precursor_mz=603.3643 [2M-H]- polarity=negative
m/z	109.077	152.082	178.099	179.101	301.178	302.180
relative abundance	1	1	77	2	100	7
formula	C15H22N6O
fragments	301.178 C15H21N6O-, 178.099 C9H12N3O-
groups	amide; pyrazole
smiles	CCCc1cc(C(=O)N2CCn3c(nnc3C(C)C)C2)[nH]n1
instrument	Bruker timsTOF Pro 2
collision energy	40 eV
ccs	249.7
